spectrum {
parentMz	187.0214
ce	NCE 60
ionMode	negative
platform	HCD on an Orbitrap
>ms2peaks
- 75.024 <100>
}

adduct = [M-H]-
neutral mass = 188.0285
formula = C8H6F2O3
smiles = O=C(O)c1cccc(OC(F)F)c1
name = 3-(Difluoromethoxy)benzoic acid
